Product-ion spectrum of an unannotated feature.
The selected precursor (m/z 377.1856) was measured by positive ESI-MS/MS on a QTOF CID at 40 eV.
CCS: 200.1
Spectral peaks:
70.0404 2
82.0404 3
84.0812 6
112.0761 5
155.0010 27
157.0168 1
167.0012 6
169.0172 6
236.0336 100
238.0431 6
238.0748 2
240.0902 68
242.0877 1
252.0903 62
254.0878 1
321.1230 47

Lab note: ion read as [M+H]+, so M = 377.1856 - 1.0073 = 376.1783 Da.
80 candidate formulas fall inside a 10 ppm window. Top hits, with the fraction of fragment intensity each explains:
C13H22F2N8O3 +0.1 ppm, 98%
C18H25ClN6O +1.3 ppm, 98%
C17H25N6O2P +1.8 ppm, 98%
Fragments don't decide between C18H25ClN6O and C13H22F2N8O3 here. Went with C18H25ClN6O (+1.3 ppm, RDBE 9).
Assigned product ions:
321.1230 C14H18ClN6O+, loss of butene (C4H8)
252.0903 C12H15ClN3O+, loss of C6H11N3
240.0902 C11H15ClN3O+, loss of C7H11N3
236.0336 C9H7ClN5O+, loss of C9H19N
155.0010 C6H4ClN2O+, loss of C12H22N4
Candidate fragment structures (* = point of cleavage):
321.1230 *n1ncnc1CNc1ncc(C(=O)N2CCCCC2)cc1Cl
252.0903 *CNc1ncc(C(=O)N2CCCCC2)cc1Cl
240.0902 *Nc1ncc(C(=O)N2CCCCC2)cc1Cl
236.0336 *C(=O)c1cnc(NCc2ncnn2*)c(Cl)c1
Best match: CC(C)(C)n1ncnc1CNc1ncc(C(=O)N2CCCCC2)cc1Cl [C18H25ClN6O]
